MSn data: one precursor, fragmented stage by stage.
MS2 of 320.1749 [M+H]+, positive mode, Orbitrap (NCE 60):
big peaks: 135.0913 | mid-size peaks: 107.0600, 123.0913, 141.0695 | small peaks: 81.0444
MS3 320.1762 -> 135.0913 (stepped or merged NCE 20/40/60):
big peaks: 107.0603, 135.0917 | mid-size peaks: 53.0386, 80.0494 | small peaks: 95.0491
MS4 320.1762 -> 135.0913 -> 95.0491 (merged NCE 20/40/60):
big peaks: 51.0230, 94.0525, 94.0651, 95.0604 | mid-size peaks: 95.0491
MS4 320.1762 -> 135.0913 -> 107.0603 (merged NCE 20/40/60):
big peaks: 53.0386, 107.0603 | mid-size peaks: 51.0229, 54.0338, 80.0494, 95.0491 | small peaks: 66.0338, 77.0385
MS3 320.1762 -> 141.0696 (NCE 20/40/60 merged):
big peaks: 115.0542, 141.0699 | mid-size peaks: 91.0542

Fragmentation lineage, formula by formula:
C20H22N3O+ -(C12H11NO)-> C8H11N2+ -(C2H4)-> C6H7N2+
C20H22N3O+ -(C9H13N3O)-> C11H9+
FORMULA: C20H21N3O
SMILES: C1CCc2c(CNC(=O)Cc3cccc4ccccc34)cnn2C1
